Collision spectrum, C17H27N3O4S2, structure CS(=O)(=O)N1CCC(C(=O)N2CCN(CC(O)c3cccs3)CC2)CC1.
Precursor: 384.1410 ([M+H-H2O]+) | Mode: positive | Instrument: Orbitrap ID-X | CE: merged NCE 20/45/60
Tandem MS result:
picco 82.0648 int. 6
picco 83.0727 int. 4
picco 84.0803 int. 46
picco 91.0538 int. 7
picco 92.0571 int. 4
picco 97.0757 int. 7
picco 108.0110 int. 12
picco 111.0258 int. 5
picco 152.0523 int. 5
picco 162.0581 int. 55
picco 187.1232 int. 5
picco 194.0869 int. 7
picco 195.0952 int. 21
picco 306.1346 int. 9
picco 384.1411 int. 100
